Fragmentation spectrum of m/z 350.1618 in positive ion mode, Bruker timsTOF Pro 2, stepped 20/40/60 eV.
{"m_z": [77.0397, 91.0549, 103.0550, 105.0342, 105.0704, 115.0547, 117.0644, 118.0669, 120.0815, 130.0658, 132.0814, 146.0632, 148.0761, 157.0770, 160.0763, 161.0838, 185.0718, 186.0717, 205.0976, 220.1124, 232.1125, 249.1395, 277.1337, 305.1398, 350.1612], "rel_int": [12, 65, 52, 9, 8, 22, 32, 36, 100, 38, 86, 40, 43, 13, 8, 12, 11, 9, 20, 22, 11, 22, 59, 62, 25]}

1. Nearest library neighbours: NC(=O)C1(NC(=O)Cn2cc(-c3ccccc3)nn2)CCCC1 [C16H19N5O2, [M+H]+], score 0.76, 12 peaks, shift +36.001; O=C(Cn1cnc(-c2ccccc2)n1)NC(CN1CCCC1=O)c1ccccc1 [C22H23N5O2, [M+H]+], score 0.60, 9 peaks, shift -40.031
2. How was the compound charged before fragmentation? [M+H]+
3. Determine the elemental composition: C19H19N5O2
4. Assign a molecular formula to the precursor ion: C19H20N5O2+
5. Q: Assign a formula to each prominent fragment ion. 305.1398 C18H17N4O+; 148.0761 C9H10NO+; 132.0814 C9H10N+; 130.0658 C9H8N+; 120.0815 C8H10N+; 118.0669 C8H8N+; 103.0550 C8H7+; 91.0549 C7H7+
6. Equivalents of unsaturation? 13
7. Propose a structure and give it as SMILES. NC(=O)C(Cc1ccccc1)NC(=O)Cn1cc(-c2ccccc2)nn1
